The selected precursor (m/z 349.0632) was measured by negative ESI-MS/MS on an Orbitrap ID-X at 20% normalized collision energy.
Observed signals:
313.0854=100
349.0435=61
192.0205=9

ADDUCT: [M+Cl]-
CANDIDATE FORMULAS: C16H15ClN4O (+1.1 ppm), C21H14O3 (-1.6 ppm), C7H16F5N4O2P (+2.2 ppm), C10H19FN2O6S (-3.1 ppm), C8H13F3N6O4 (-3.9 ppm); 31 CHNOPSFCl formulas within 5 ppm
FORMULA: C16H15ClN4O
NAME: N-[2-(2-Chlorophenyl)-2-methoxyethyl]pyrido[2,3-d]pyrimidin-4-amine
SMILES: COC(CNc1ncnc2ncccc12)c1ccccc1Cl
